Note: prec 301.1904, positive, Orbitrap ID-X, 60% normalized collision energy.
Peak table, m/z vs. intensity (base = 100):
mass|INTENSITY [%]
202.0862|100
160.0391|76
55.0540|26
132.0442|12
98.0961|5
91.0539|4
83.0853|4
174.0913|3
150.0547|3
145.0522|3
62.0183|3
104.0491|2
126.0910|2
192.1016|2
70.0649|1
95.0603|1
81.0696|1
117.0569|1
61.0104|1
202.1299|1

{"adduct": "[M+H]+", "formula": "C18H24N2O2", "smiles": "CCCN1C(=O)Cc2cc(C(=O)N3CCCCCC3)ccc21", "name": "5-(AZEPANE-1-CARBONYL)-1-PROPYL-2,3-DIHYDRO-1H-INDOL-2-ONE"}
